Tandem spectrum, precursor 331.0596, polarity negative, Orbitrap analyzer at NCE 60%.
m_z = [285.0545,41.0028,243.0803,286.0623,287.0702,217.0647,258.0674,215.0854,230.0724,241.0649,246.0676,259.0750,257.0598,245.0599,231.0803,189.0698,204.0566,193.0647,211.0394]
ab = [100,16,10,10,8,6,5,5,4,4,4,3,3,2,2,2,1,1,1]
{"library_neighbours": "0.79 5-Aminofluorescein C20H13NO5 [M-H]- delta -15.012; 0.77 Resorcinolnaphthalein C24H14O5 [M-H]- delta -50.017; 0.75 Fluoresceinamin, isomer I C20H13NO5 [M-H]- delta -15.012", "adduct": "[M-H]-", "candidate_formulas": "C10H18FO9P (-1.1 ppm), C18H14F2O2S (-4.2 ppm), C9H16F3N4O2PS (-4.5 ppm), C20H12O5 (-4.8 ppm); 52 CHNOPSFCl formulas within 5 ppm", "formula": "C20H12O5", "fragments": "285.0545 C19H9O3-, 243.0803 C18H11O-, 41.0028 C2HO-", "class": "Benzopyrans / 1-benzopyrans", "name": "fluorescein", "smiles": "O=C1OC2(c3ccc(O)cc3Oc3cc(O)ccc32)c2ccccc21"}
